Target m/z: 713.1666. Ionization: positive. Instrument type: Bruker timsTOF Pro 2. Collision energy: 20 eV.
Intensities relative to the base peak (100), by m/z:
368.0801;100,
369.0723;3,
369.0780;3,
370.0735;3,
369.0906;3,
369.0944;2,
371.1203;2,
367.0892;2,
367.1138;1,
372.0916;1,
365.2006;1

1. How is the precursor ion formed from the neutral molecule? [2M+Na]+
2. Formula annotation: C15H15N5O3S
